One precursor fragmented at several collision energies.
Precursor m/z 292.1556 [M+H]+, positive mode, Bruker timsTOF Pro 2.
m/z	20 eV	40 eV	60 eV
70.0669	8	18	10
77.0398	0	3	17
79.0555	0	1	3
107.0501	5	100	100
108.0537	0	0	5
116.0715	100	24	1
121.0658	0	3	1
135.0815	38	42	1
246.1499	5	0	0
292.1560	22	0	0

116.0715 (C5H10NO2+) is most intense at low collision energy but is overtaken by 107.0501 (C7H7O+) at high collision energy.
fragments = 135.0815 C9H11O+, 116.0715 C5H10NO2+, 107.0501 C7H7O+, 77.0398 C6H5+, 70.0669 C4H8N+
formula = C16H21NO4
smiles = CCOc1ccc(CCC(=O)N2CCCC2C(=O)O)cc1
